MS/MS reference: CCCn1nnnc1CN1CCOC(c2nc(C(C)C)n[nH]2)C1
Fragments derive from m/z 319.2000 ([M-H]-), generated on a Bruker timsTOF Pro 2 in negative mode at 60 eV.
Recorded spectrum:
30-100%: 120.057 [C6H6N3-],121.064,136.088 [C7H10N3-]
5-30%: 81.045 [C4H5N2-],83.061,123.080,138.068 [C6H8N3O-]
CCS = 184.7
